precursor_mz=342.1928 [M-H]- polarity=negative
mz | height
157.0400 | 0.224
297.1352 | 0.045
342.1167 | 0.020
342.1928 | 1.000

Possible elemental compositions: C15H29ClF3N3 (-0.4 ppm), C18H33NOS2 (-0.8 ppm), C14H30FNO7 (-1.6 ppm), C18H25N5O2 (-2.2 ppm); 16 CHNOPSFCl formulas within 5 ppm
Identify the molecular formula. C18H25N5O2
Resolved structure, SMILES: CN(C)C(=O)N1CCN(C(=O)Cc2[nH]nc3ccccc23)C(C)(C)C1
MS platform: Orbitrap ID-X
Collision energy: 20% (normalized)
